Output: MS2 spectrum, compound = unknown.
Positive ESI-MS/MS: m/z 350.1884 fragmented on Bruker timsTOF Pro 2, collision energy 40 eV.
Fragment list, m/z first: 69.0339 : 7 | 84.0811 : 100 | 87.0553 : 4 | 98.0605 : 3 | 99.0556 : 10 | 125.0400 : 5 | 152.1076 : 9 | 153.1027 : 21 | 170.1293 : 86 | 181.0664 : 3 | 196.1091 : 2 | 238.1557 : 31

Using [M+H]+, the arithmetic 350.1884 - 1.0073 gives 349.1811 Da for M.
Mass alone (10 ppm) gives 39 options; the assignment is C18H24FN3O3, error +2.7 ppm, RDBE 8.
Major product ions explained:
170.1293 C8H16N3O+, loss of C10H9FO2
153.1027 C8H13N2O+, loss of C10H12FNO2
99.0556 C4H7N2O+, loss of C14H18FNO2
84.0811 C5H10N+, loss of C13H15FN2O3; tetrahydropyridinium (piperidine type)
69.0339 C4H5O+, loss of C14H20FN3O2
Fragment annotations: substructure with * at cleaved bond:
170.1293 *N1CCCC(N2CCNC2=O)C1
153.1027 *CCCC(C*)N1CCNC1=O
99.0556 *C(*)N1CCNC1=O
84.0811 *C1CCCN(*)C1
Pretty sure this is O=C(CCCOc1ccc(F)cc1)N1CCCC(N2CCNC2=O)C1 - formula checks out as C18H24FN3O3.
